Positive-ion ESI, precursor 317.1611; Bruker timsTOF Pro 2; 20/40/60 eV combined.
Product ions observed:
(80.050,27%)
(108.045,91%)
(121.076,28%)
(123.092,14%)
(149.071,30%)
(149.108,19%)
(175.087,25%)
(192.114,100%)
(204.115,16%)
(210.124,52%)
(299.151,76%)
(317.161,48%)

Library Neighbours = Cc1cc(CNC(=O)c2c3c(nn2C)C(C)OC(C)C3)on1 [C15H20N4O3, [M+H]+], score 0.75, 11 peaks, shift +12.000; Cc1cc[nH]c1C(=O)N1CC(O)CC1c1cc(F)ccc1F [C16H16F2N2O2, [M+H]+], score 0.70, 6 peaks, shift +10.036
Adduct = [M+H]+
Neutral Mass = 316.1535
Candidate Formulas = C16H20N4O3 (+0.9 ppm), C16H28O2S2 (+2.4 ppm), C13H24ClF3N2O (+2.8 ppm), C10H22F2N4O5 (-6.3 ppm), C14H19F3N4O (+8.6 ppm); 37 CHNOPSFCl formulas within 10 ppm
Formula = C16H20N4O3
Fragments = 299.151 C16H19N4O2+; 192.114 C10H14N3O+; 108.045 C6H6NO+
Groups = amide; pyridine; pyrazole
Smiles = CC1Cc2c(nn(C)c2C(=O)NCc2ccc(O)nc2)C(C)O1
